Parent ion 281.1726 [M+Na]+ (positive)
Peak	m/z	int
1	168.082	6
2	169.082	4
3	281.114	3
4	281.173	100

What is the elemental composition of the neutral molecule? C14H26O4
Which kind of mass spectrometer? Orbitrap ID-X
Collision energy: NCE 20
